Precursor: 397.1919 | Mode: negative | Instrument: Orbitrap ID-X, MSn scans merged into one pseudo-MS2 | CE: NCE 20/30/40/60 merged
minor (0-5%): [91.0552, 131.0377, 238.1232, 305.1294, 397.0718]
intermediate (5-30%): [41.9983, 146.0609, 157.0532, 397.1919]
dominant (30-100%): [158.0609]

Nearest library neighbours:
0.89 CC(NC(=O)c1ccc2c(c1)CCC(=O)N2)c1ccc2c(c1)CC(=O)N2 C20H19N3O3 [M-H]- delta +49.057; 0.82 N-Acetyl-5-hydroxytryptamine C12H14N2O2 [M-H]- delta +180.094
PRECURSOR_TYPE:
[M-H]-
What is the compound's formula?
C26H26N2O2
Characteristic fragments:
41.9983 = cyanate
Anyone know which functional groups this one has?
amide, lactam, benzene ring
Compound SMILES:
CC(NC(=O)C(Cc1ccccc1)Cc1ccccc1)c1ccc2c(c1)CC(=O)N2
